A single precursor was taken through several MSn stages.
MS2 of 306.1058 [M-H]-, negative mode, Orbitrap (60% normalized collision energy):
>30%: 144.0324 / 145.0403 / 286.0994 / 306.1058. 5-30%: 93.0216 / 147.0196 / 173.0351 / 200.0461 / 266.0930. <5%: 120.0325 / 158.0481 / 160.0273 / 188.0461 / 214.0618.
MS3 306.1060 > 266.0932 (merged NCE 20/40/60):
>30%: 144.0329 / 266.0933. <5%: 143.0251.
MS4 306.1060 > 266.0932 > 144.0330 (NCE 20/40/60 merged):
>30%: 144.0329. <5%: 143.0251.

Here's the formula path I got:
C15H14F2N3O2- -(F2H2)-> C15H12N3O2- -(C7H8NO)-> C8H4N2O-
FORMULA: C15H15F2N3O2
SMILES: O=C(c1ccc2c(=O)[nH]cnc2c1)N1CCC(C(F)F)CC1
